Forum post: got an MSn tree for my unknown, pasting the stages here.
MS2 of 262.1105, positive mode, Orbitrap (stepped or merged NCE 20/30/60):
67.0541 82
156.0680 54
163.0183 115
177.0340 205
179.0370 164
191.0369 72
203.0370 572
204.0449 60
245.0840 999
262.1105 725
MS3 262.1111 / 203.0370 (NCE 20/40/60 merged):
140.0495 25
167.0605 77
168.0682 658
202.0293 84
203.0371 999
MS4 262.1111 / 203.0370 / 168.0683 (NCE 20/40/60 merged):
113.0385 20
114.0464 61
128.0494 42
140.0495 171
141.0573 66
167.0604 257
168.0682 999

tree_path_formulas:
C14H17ClN3+, minus C3H9N gives C11H8ClN2+, minus Cl gives C11H8N2+
1. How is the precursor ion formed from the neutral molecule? [M+H]+
2. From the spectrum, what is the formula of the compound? C14H16ClN3
3. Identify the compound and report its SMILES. NC(CNc1ccnc2cc(Cl)ccc12)C1CC1
